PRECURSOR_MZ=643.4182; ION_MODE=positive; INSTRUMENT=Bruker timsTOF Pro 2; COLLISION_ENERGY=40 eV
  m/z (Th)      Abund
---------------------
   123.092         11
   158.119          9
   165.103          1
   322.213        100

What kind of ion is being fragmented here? [2M+H]+. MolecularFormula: C17H27N3O3. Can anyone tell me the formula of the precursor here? C34H55N6O6+. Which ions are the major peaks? 322.213 C17H28N3O3+; 158.119 C8H16NO2+; 123.092 C7H11N2+. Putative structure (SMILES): COC(=O)CC1CCN(C(=O)CC(C)c2c(C)n[nH]c2C)CC1.
